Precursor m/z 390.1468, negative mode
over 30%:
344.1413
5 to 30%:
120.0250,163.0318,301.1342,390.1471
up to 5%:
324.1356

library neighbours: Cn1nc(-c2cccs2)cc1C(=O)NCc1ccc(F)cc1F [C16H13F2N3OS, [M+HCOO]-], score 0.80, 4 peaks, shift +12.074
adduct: [M+HCOO]-
formula: C18H20FN3O3
neutral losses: CH2O2 (formic acid from the adduct) to 344.1413
smiles: C(#N)c1c(F)cccc1C(=O)N1CCC(C2OCCC2C(N)=O)CC1
instrument: Bruker timsTOF Pro 2
collision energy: stepped 20/40/60 eV
ccs: 187.9
